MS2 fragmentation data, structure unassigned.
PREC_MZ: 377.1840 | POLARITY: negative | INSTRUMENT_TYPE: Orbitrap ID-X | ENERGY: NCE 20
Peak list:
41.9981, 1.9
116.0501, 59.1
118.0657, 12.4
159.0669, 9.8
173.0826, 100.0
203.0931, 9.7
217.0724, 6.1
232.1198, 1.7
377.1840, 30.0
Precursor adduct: [M-H]-
Write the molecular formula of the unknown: C19H22N8O
Identified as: 2-[5-(4-methylphenyl)-2H-1,2,3,4-tetrazol-2-yl]-N-[1-(pyridazin-3-yl)piperidin-3-yl]acetamide
What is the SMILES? Cc1ccc(-c2nnn(CC(=O)NC3CCCN(c4cccnn4)C3)n2)cc1
